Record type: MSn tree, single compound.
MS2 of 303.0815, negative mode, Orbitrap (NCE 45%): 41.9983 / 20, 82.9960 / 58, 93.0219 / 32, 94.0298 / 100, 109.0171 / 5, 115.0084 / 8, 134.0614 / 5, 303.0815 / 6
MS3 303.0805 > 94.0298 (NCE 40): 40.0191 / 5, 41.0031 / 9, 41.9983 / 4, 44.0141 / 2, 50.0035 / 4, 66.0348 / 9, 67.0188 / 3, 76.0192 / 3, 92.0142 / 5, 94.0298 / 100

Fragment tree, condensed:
C15H15N2O3S- -(C10H11NO2S)-> C5H4NO-
ADDUCT	[M-H]-
FORMULA	C15H16N2O3S
SMILES	O=C(NCc1cccs1)c1ccnc(OC2CCOC2)c1
